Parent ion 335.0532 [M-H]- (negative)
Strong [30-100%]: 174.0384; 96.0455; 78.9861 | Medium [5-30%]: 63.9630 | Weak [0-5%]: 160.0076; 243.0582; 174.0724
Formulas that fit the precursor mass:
C15H16N2O3S2 (+0.7 ppm), C12H12ClF3N4O2 (+1.2 ppm), C10H17ClF3N2O3P (-3.8 ppm), C18H7F3N4 (-5.4 ppm), C17H14F2O3S (-8.0 ppm); 113 CHNOPSFCl formulas within 10 ppm
MolecularFormula:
C15H16N2O3S2
Major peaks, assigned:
174.0384 C10H8NS-, 96.0455 C5H6NO-, 78.9861 CH3O2S-, 63.9630 O2S-
Sum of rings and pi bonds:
9
Best-matching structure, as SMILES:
O=C(NC1CCS(=O)(=O)C1)c1cnc(Cc2ccccc2)s1
Give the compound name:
2-benzyl-N-(1,1-dioxo-1lambda6-thiolan-3-yl)-1,3-thiazole-5-carboxamide
MS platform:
Bruker timsTOF Pro 2
CE:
40 eV
Collision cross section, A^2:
184.8
